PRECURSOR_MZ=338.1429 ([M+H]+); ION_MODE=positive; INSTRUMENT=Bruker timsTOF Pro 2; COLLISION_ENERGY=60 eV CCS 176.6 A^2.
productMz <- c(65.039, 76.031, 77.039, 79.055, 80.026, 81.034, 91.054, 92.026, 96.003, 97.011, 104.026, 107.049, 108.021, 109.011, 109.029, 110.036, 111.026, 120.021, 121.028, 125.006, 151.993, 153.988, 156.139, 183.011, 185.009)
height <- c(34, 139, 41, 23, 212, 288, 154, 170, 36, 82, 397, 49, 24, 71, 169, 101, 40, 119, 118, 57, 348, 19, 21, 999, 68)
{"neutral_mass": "337.1348", "precursor_ion": "C17H24NO4S+", "fragments": "183.011 C8H7O3S+, 151.993 C7H4O2S+, 104.026 C7H4O+", "formula": "C17H23NO4S", "rdbe": "7", "groups": "amide; benzene ring; piperidine", "name": "1-(2-methanesulfonylbenzoyl)-4-(oxolan-3-yl)piperidine", "smiles": "CS(=O)(=O)c1ccccc1C(=O)N1CCC(C2CCOC2)CC1"}
